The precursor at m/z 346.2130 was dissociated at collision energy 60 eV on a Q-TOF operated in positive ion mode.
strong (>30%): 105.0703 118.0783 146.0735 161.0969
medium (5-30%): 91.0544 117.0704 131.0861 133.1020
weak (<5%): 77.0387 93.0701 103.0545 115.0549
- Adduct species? [M+H]+
- Formulas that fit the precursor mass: C19H27N3O3 (+1.4 ppm), C13H29F2N3O5 (-5.2 ppm), C17H26F3N3O (+8.5 ppm); 27 CHNOPSFCl formulas within 10 ppm
- Which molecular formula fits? C19H27N3O3
- Compound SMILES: O=C(NCC(=O)NC1CCNC(=O)CC1)c1ccc(C(C)(C)C)cc1
